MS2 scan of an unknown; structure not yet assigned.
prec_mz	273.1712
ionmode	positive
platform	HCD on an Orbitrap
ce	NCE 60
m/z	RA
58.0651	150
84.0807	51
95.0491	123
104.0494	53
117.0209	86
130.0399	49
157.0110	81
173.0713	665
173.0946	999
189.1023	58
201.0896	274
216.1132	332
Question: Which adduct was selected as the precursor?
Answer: [M+H]+
Question: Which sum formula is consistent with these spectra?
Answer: C15H20N4O
Question: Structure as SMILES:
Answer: COc1ccc2nc(N3CCN(C)CC3)c(C)nc2c1
